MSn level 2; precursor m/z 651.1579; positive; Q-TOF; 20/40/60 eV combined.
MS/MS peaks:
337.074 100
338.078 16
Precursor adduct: [2M+Na]+
Monoisotopic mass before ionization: 314.0837
What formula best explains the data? C15H14N4O2S
